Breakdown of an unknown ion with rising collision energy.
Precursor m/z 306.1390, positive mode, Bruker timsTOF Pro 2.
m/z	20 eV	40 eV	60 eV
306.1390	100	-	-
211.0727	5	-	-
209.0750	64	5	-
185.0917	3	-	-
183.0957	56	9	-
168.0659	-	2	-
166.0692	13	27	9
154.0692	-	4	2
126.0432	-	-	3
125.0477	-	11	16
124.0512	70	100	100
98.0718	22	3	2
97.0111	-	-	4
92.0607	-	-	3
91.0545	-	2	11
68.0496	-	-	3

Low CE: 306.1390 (C14H20N5OS+) most intense. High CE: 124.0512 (C5H6N3O+) most intense.
{"adduct": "[M+H]+", "fragments": "209.0750 C10H13N2OS+; 183.0957 C9H15N2S+; 166.0692 C9H12NS+; 124.0512 C5H6N3O+; 98.0718 C4H8N3+", "formula": "C14H19N5OS", "name": "5-amino-1-methyl-N-[(2-methyl-4,5,6,7-tetrahydro-1,3-benzothiazol-4-yl)methyl]-1H-pyrazole-4-carboxamide", "smiles": "Cc1nc2c(s1)CCCC2CNC(=O)c1cnn(C)c1N"}
